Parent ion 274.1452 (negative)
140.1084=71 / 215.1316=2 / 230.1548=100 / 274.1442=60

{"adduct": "[M-H]-", "neutral_mass": "275.1521", "candidate_formulas": "C16H21NO3 (+1.2 ppm), C9H21N7OS (-1.3 ppm), C14H23F2NS (+2.0 ppm), C9H18FN7O2 (+6.8 ppm), C14H18FN5 (-7.8 ppm); 9 CHNOPSFCl formulas within 10 ppm", "formula": "C16H21NO3", "precursor_ion": "C16H20NO3-", "fragments": "230.1548 C15H20NO-; 140.1084 C8H14NO-", "rdbe": "7", "groups": "carboxylic acid; amide; benzene ring", "smiles": "CN(Cc1ccc(C(=O)O)cc1)C(=O)CCC1CCC1", "instrument": "Bruker timsTOF Pro 2", "collision_energy": "20/40/60 eV combined", "ccs": "180.8"}
